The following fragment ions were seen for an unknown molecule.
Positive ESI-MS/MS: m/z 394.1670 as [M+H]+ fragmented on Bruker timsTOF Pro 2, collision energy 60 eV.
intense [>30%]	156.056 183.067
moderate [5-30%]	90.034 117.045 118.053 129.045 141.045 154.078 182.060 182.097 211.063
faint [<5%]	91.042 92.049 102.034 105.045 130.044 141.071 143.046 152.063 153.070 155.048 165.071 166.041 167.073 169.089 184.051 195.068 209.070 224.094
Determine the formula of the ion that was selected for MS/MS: C24H20N5O+
Precursor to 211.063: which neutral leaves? C13H13N
Proposed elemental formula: C24H19N5O
Please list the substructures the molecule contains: amide, aniline nitrogen, nitrile, benzene ring, pyrazole
Tentative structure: CN(C(=O)c1cccc(-n2ncc(C#N)c2N)c1)c1ccc(-c2ccccc2)cc1
What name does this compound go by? 3-(5-amino-4-cyano-1H-pyrazol-1-yl)-N-{[1,1'-biphenyl]-4-yl}-N-methylbenzamide
